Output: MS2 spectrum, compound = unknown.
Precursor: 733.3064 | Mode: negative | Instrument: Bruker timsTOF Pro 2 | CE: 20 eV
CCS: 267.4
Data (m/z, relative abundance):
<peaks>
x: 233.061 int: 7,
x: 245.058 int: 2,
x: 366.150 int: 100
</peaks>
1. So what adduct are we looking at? [2M-H]-
2. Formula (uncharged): C17H25N3O4S
3. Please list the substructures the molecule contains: amide; lactam; sulfonamide; benzene ring
4. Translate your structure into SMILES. CCS(=O)(=O)NCCNC(=O)C1CC(=O)N(c2cccc(C)c2C)C1
